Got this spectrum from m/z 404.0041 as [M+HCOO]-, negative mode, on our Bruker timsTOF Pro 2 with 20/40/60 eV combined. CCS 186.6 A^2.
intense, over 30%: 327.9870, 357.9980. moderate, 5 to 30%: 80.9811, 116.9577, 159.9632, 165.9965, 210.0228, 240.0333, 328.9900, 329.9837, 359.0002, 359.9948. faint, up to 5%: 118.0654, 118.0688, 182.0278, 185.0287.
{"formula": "C14H14ClNO4S2", "precursor_ion": "C15H15ClNO6S2-", "fragments": "357.9980 C14H13ClNO4S2-, 327.9870 C13H11ClNO3S2-, 240.0333 C10H10NO4S-, 210.0228 C9H8NO3S-, 165.9965 C7H4NO2S-, 159.9632 C5H3ClNOS-, 116.9577 C4H2ClS-, 80.9811 C4HS-", "smiles": "O=C(NCc1ccc(S(=O)(=O)CCO)cc1)c1ccc(Cl)s1"}
